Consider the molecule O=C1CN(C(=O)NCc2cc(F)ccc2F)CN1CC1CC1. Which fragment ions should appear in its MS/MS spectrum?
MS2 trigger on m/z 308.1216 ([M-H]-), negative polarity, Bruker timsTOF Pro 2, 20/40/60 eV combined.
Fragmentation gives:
Strong (over 30%): [113.0209 / 139.0876 / 168.0267 / 308.1218]
Medium (5 to 30%): [93.0148 / 148.0204]
Weak (up to 5%): [120.0249 / 128.0136 / 225.0495]
CCS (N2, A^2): 175.2
